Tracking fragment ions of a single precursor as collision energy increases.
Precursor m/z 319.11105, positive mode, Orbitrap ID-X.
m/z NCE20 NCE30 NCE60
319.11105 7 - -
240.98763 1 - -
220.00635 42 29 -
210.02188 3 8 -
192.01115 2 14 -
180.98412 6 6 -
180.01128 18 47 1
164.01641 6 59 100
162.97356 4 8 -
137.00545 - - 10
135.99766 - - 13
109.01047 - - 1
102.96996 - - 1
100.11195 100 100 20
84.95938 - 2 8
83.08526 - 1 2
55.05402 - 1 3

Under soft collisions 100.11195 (C6H14N+) leads; under hard collisions 164.01641 (C8H6NOS+) leads.
In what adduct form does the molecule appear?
[M+H]+
What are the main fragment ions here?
220.00635 C10H6NO3S+, 192.01115 C9H6NO2S+, 180.01128 C8H6NO2S+, 164.01641 C8H6NOS+, 100.11195 C6H14N+
Molecular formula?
C16H18N2O3S
Compound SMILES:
c1ccc2c(=O)n(CC(=O)N3CCCCC3C)c(=O)sc2c1
